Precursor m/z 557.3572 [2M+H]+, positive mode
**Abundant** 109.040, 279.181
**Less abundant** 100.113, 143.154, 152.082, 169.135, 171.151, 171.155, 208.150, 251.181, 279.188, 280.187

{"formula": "C14H22N4O2", "precursor_ion": "C28H45N8O4+", "fragments": "279.181 C14H23N4O2+, 171.151 C9H19N2O+, 152.082 C7H10N3O+, 143.154 C8H19N2+, 109.040 C5H5N2O+", "smiles": "Cc1[nH]ncc1C(=O)N1CCN(CC(C)C)C(=O)C1C", "name": "3-methyl-4-(5-methyl-1H-pyrazole-4-carbonyl)-1-(2-methylpropyl)piperazin-2-one", "instrument": "Bruker timsTOF Pro 2", "collision_energy": "40 eV", "ccs": "231.3"}
